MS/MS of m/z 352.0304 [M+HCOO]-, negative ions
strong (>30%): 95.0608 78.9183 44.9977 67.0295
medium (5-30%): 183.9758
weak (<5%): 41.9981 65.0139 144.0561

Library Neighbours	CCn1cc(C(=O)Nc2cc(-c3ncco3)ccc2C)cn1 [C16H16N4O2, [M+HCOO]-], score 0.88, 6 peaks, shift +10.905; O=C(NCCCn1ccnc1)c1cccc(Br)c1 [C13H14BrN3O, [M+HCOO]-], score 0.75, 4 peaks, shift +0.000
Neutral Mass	307.0320
Formula	C13H14BrN3O
Diagnostic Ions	78.9183 = bromide
Smiles	CCn1cc(C(=O)Nc2ccc(Br)c(C)c2)cn1
Instrument	Orbitrap ID-X
Collision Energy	NCE 60%
